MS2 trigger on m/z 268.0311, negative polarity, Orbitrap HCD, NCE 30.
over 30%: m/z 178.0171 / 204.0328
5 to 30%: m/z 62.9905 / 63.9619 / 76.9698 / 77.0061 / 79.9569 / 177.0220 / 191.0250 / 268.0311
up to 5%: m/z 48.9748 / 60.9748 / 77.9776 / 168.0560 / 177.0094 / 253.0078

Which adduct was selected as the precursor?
[M-H]-
Give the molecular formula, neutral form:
C11H12ClN3OS
Any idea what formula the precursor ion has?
C11H11ClN3OS-
Annotation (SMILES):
C[S+]([O-])CCNc1ccc2cc(Cl)cnc2n1
